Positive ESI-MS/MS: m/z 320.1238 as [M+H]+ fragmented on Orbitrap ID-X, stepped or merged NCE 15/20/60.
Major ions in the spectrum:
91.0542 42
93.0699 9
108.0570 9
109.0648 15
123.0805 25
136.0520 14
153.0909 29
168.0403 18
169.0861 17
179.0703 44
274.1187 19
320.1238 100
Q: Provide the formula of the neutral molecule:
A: C15H17N3O5
Q: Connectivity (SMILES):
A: COc1cc(C(=O)Nc2cnn(CC(=O)O)c2)cc(OC)c1C
